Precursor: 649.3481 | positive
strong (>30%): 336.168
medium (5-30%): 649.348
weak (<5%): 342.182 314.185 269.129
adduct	[2M+Na]+
neutral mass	313.1790
formula	C18H23N3O2
smiles	CCNC(=O)C1(NC(=O)c2ccc3cc[nH]c3c2)CCCCC1
instrument	Bruker timsTOF Pro 2
collision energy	20 eV
ccs	261.7
